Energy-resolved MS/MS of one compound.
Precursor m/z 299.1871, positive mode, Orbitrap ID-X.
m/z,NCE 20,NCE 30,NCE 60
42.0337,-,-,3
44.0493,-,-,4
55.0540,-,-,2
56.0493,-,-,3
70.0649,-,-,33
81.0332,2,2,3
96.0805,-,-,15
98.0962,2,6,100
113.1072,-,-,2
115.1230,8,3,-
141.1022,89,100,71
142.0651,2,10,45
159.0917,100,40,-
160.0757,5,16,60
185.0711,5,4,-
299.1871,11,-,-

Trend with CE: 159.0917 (C10H11N2+) dominant early, 98.0962 (C6H12N+) dominant late.
ADDUCT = [M+H]+
FRAGMENTS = 159.0917 C10H11N2+; 142.0651 C10H8N+; 141.1022 C7H13N2O+; 98.0962 C6H12N+; 96.0805 C6H10N+; 70.0649 C4H8N+
FORMULA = C17H22N4O
SMILES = CN1CCCC1CNC(=O)NCc1cccc2cccnc12
